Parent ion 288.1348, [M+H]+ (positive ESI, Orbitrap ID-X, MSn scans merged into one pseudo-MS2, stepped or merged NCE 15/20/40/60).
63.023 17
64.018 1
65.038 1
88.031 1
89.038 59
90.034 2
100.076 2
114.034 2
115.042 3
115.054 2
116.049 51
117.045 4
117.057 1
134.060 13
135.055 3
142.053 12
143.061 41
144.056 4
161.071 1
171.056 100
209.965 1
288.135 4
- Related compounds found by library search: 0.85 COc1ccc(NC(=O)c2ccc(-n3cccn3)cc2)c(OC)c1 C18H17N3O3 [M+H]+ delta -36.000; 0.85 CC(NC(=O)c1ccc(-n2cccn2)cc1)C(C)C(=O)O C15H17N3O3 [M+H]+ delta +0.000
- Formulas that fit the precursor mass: C15H17N3O3 (+1.9 ppm), C14H22ClNO3 (-4.5 ppm), C11H21F3NO2P (+4.6 ppm), C10H18ClN7O (+4.8 ppm); 14 CHNOPSFCl formulas within 5 ppm
- What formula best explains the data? C15H17N3O3
- What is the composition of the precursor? C15H18N3O3+
- Product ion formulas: 171.056 C10H7N2O+, 143.061 C9H7N2+, 116.049 C8H6N+, 89.038 C7H5+, 63.023 C5H3+
- Does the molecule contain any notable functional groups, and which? carboxylic acid; amide; benzene ring; pyrazole
- Write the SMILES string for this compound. N(CCCCC(=O)O)C(=O)c1ccc(-c2ccn[nH]2)cc1
